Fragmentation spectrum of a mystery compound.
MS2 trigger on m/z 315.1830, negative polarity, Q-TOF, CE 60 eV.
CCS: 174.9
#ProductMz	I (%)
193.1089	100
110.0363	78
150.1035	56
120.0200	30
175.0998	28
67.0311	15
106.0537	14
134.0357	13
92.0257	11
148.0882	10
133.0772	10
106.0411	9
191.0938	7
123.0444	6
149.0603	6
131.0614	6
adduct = [M-H]-
precursor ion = C17H23N4O2-
fragments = 193.1089 C9H13N4O-, 175.0998 C9H11N4-, 150.1035 C8H12N3-, 120.0200 C5H2N3O-, 110.0363 C4H4N3O-
formula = C17H24N4O2
rdbe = 8
smiles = NC(=O)c1cn[nH]c1C1CCCCN1C(=O)CC1=CCCCC1
name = 5-{1-[2-(cyclohex-1-en-1-yl)acetyl]piperidin-2-yl}-1H-pyrazole-4-carboxamide
